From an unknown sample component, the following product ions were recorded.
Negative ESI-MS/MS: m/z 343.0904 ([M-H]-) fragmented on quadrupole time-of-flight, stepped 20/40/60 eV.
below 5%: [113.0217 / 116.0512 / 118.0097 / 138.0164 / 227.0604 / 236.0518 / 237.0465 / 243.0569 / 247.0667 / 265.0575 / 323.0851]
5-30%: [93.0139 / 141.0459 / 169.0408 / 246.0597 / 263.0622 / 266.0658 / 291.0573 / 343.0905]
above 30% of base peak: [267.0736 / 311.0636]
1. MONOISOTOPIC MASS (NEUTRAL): 344.0972
2. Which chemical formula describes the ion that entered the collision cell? C18H13F2N2O3-
3. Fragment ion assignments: 311.0636 C17H9F2N2O2-, 291.0573 C17H8FN2O2-, 267.0736 C16H9F2N2-, 263.0622 C16H8FN2O-, 141.0459 C9H5N2-
4. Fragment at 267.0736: C16H9F2N2-
5. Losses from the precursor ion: CH4O (methanol) to 311.0636
6. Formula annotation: C18H14F2N2O3
7. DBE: 12
8. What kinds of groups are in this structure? ester, amide, methoxy, benzene ring, indole, aryl fluoride
9. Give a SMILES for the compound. c1(F)cc(F)ccc1C(NC(=O)c1cccc2cc[nH]c12)C(=O)OC
